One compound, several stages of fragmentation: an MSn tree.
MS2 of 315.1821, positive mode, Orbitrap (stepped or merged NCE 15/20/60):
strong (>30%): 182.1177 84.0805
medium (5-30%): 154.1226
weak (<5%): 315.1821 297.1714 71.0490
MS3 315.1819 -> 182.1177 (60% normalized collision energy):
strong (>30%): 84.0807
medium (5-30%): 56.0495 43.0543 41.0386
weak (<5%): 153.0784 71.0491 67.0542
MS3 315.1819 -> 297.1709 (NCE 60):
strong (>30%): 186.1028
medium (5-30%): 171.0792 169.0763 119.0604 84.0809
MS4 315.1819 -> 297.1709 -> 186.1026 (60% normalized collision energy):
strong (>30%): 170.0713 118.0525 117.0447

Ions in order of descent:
C17H23N4O2+ -(C7H7N3)-> C10H16NO2+
C17H23N4O2+ -(H2O)-> C17H21N4O+ -(C6H9NO)-> C11H12N3+
Adduct	[M+H]+
Formula	C17H22N4O2
Smiles	C(=O)(Nc1nc2ccccc2[nH]1)C1CCCCN1C(=O)CCC
